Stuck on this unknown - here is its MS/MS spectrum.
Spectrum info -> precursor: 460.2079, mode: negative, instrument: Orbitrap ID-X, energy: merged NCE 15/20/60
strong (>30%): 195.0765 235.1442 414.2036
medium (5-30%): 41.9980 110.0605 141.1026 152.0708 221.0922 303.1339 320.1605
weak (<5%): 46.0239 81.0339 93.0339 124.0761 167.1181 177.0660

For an [M+HCOO]- ion, the uncharged species has mass 460.2079 - 44.9982 = 415.2097 Da.
Candidates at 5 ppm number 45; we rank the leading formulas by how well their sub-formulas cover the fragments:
C15H26FN9O4 +1.2 ppm, 64%
C22H29N3O5 -2.5 ppm, 64%
C18H25N9O3 +4.0 ppm, 64%
Coverage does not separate C22H29N3O5 from C18H25N9O3; the formula is C22H29N3O5 (-2.5 ppm, RDBE 10).
Here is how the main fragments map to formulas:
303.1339 C16H19N2O4-, loss of C7H11NO3
235.1442 C13H19N2O2-, loss of C10H11NO5
221.0922 C11H13N2O3-, loss of C12H17NO4
195.0765 C9H11N2O3-, loss of C14H19NO4
152.0708 C8H10NO2-, loss of C15H20N2O5
141.1026 C7H13N2O-, loss of C16H17NO6
110.0605 C6H8NO-, loss of C17H22N2O6
Possible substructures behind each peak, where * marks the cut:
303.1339 *C(=O)CC1CCN(C(=O)c2[nH]c(C)c(C(=O)OC)c2C)CC1
235.1442 *N1CCC(CC(=O)NCc2ccc(C)o2)CC1
195.0765 *N(*)C(=O)c1[nH]c(C)c(C(=O)OC)c1C
141.1026 *NC(=O)CC1CCN(*)CC1
Structure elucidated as COC(=O)c1c(C)[nH]c(C(=O)N2CCC(CC(=O)NCc3ccc(C)o3)CC2)c1C; its formula is C22H29N3O5.
